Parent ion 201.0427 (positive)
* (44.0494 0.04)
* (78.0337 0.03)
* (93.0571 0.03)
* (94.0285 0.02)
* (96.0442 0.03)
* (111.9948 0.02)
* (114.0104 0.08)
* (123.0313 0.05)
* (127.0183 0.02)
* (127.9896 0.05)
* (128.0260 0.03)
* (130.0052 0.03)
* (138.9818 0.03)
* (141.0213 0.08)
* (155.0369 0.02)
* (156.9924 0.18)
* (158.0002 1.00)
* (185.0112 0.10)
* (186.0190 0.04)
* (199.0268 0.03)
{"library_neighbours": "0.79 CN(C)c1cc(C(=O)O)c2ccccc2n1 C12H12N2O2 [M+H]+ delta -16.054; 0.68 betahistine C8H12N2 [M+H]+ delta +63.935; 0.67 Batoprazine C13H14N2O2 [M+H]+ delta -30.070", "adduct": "[M+H]+", "candidate_formulas": "C8H9ClN2O2 (+0.8 ppm), C7H9N2O3P (+1.7 ppm), C5H10ClFN2O3 (-4.9 ppm); 5 CHNOPSFCl formulas within 5 ppm", "formula": "C8H9ClN2O2", "groups": "carboxylic acid; pyridine; aryl chloride", "smiles": "CN(C)c1ncc(C(=O)O)cc1Cl", "name": "5-chloro-6-(dimethylamino)pyridine-3-carboxylic acid", "instrument": "Orbitrap ID-X", "collision_energy": "60% (normalized)"}
